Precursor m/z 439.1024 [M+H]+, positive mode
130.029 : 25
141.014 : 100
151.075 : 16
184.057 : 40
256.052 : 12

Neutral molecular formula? C24H17ClF2N2O2
What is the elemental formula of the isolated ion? C24H18ClF2N2O2+
Formula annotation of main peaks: 256.052 C15H11ClNO+, 184.057 C9H8F2NO+, 141.014 C7H3F2O+, 130.029 C8H4NO+
Total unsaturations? 16
Structure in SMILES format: c12ccccc1C1(c3ccc(Cl)c(C)c3)N(C(=O)c3ccc(F)c(F)c3)CCN1C2=O
Which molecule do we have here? (R)-VU 6008667
MS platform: Orbitrap ID-X
Energy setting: NCE 60
